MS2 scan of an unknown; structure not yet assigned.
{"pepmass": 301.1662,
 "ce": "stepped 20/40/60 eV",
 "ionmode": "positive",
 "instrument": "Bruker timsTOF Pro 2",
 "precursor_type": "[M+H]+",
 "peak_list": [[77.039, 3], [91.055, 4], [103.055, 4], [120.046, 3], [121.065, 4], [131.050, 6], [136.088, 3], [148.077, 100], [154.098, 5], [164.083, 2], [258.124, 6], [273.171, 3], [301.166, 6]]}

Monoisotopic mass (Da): 300.1586
Parent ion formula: C16H21N4O2+
Assign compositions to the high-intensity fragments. 258.124 C14H16N3O2+, 154.098 C7H12N3O+, 148.077 C9H10NO+, 131.050 C9H7O+, 121.065 C8H9O+, 120.046 C7H6NO+, 103.055 C8H7+, 91.055 C7H7+
The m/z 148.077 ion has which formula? C9H10NO+
Neutral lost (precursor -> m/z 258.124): C2H5N
Do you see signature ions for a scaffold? 91.055 = benzyl/tropylium; 77.039 = phenyl
Composition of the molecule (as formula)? C16H20N4O2
Equivalents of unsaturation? 9
Functional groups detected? amide, secondary amine, benzene ring, pyrazole
Tentative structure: CCN(C(=O)C1NCCOc2ccccc21)c1cnn(C)c1
